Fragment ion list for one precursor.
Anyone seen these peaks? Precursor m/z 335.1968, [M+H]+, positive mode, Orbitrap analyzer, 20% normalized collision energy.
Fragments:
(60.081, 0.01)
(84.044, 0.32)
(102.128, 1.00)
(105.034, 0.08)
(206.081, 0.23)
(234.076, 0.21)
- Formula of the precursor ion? C18H27N2O4+
- Neutral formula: C18H26N2O4
- What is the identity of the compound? proglumide
- Give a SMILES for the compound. O=C(C(CCC(=O)O)NC(=O)c1ccccc1)N(CCC)CCC
